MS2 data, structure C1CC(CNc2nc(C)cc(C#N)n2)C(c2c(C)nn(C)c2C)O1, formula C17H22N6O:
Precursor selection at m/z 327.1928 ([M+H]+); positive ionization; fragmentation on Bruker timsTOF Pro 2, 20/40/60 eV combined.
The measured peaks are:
30-100% | 147.067, 181.134
5-30% | 83.049, 91.029, 105.045, 111.092, 118.040, 120.056, 123.092, 135.092, 149.108, 150.115, 151.123, 193.134, 217.109
0-5% | 163.123
CCS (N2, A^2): 173.7
